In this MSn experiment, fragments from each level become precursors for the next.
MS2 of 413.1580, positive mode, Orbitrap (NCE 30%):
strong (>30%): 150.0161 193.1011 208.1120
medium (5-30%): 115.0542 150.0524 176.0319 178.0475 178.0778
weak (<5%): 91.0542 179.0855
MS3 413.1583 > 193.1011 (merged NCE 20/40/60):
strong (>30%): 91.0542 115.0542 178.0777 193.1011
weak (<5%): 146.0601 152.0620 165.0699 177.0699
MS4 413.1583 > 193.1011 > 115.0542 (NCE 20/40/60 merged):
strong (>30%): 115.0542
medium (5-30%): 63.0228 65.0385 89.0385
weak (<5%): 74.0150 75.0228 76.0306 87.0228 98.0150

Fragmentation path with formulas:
C22H20F3N4O+ -(C7H7F3N4O)-> C15H13+ -(C6H6)-> C9H7+
Question: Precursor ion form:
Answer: [M+H]+
Question: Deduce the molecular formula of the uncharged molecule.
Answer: C22H19F3N4O
Question: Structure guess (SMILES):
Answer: O=C(c1nnn(C2CC2)c1C(F)(F)F)N1Cc2ccccc2C(c2ccccc2)C1
